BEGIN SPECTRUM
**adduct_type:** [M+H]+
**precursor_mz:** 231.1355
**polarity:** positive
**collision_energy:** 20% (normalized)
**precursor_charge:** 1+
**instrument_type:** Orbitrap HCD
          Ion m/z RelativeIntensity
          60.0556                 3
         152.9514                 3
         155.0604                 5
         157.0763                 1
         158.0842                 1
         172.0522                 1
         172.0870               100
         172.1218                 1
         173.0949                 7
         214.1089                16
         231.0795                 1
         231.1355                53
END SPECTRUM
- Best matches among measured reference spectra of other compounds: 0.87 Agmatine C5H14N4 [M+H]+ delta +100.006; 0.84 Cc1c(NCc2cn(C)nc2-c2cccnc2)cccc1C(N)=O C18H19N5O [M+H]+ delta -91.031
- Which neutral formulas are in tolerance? C13H17F3 (-0.1 ppm), C11H14N6 (+1.0 ppm), C8H15FN6O (-4.0 ppm)
- What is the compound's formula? C11H14N6
- Major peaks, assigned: 214.1089 C11H12N5+; 173.0949 C10H11N3+; 172.0870 C10H10N3+
- Degrees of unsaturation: 8
- What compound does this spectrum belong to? Sardomozide
- Suggested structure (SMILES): N=C(N)c1cccc2c1CCC2=NN=C(N)N
